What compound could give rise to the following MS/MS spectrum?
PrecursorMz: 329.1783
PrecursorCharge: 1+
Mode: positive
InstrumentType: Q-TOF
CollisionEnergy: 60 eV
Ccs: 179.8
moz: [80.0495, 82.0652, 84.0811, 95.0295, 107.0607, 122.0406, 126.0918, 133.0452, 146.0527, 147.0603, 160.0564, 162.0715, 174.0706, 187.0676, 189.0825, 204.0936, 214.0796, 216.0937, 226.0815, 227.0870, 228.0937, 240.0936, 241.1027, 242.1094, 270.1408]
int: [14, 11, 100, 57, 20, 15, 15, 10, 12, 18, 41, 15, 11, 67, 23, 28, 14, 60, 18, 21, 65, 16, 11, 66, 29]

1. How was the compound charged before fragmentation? [M+H]+
2. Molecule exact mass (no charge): 328.1699
3. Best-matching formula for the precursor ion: C18H22FN4O+
4. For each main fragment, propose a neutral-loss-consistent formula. 242.1094 C14H13FN3+, 187.0676 C11H8FN2+, 84.0811 C5H10N+
5. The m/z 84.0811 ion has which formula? C5H10N+
6. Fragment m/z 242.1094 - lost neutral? C4H9NO
7. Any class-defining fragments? 84.0811 = tetrahydropyridinium (piperidine type)
8. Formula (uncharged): C18H21FN4O
9. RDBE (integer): 10
10. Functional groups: amide, aniline nitrogen, benzene ring, piperidine, aryl fluoride
11. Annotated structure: N(C(C)=O)C1CCCN(c2nnc(-c3cccc(F)c3)cc2C)C1
